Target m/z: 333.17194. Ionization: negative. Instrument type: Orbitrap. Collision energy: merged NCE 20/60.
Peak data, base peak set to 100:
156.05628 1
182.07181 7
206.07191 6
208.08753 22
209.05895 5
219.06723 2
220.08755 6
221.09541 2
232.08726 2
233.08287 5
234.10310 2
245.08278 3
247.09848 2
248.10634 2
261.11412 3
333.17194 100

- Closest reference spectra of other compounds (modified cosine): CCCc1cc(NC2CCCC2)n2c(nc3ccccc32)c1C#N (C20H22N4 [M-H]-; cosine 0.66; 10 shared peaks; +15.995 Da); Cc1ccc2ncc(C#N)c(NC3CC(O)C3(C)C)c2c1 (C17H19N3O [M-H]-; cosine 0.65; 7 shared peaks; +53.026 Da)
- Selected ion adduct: [M-H]-
- Formula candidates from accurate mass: C20H22N4O (-0.4 ppm), C12H26N6O3S (+1.5 ppm), C17H31FOS2 (-2.5 ppm), C8H25F2N8O2P (-4.2 ppm), C17H28F2O2S (+4.2 ppm); 17 CHNOPSFCl formulas within 5 ppm
- Anyone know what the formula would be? C20H22N4O
- What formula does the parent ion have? C20H21N4O-
- Determine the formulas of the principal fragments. 233.08287 C14H9N4-; 220.08755 C14H10N3-; 208.08753 C13H10N3-; 206.07191 C13H8N3-
- Calc. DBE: 12
- Suggested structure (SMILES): CCc1c(C)c(C#N)c2nc3ccccc3n2c1NCC1CCCO1
